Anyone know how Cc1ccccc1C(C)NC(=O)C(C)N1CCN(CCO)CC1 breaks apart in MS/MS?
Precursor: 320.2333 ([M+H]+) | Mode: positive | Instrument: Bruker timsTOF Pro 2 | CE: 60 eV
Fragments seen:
{70.0666, 6} = C4H8N+;{77.0400, 14} = C6H5+;{79.0558, 4} = C6H7+;{84.0820, 79} = C5H10N+;{88.0768, 6} = C4H10NO+;{91.0551, 88} = C7H7+;{93.0712, 7} = C7H9+;{97.0769, 56} = C5H9N2+;{100.0767, 86} = C5H10NO+;{103.0548, 25} = C8H7+;{104.0624, 16} = C8H8+;{111.0923, 30} = C6H11N2+;{112.1003, 44} = C6H12N2+;{115.0551, 9} = C9H7+;{117.0706, 53} = C9H9+;{119.0863, 100} = C9H11+;{126.1156, 5} = C7H14N2+;{128.0950, 27} = C6H12N2O+;{142.1110, 10} = C7H14N2O+;{157.1348, 22} = C8H17N2O+
Collision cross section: 174.9
